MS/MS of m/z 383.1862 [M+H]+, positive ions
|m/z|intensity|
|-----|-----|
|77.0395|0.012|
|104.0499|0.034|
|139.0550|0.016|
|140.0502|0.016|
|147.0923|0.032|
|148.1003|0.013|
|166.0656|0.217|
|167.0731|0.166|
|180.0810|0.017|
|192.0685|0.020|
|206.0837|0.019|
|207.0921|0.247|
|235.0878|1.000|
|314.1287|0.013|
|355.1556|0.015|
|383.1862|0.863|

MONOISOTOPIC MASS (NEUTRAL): 382.1794
Formula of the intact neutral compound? C24H22N4O
Which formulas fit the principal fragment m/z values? 235.0878 C15H11N2O+, 207.0921 C14H11N2+, 104.0499 C7H6N+
Propose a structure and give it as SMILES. Cc1nc2cc(C(=O)N3CCCC3c3ccncc3)ccc2n1-c1ccccc1
Instrument: Bruker timsTOF Pro 2
Energy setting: 20/40/60 eV combined
Collision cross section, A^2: 194.3
